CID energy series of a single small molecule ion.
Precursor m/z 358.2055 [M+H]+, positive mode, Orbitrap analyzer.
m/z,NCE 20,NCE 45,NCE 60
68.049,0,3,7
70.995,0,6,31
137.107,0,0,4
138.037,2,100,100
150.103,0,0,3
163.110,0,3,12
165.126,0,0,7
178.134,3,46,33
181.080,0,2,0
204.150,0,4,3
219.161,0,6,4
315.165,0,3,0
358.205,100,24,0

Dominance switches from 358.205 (C19H28N5S+) to 138.037 (C7H8NS+) across the collision energy range.
{"formula": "C19H27N5S", "smiles": "CC(C)(C)c1cc(N2CCN(Cc3csc(C4CC4)n3)CC2)ncn1"}
